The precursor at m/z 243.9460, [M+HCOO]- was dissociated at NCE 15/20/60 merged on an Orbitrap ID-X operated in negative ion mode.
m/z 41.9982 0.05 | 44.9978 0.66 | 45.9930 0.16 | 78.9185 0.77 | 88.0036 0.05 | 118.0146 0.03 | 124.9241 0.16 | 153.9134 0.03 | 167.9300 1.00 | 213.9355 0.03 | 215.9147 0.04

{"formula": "C3H6BrNO4", "precursor_ion": "C4H7BrNO6-", "diagnostic_ions": "78.9185 = bromide", "class": "Organic nitro compounds", "smiles": "O=[N+]([O-])C(Br)(CO)CO", "name": "bronopol"}
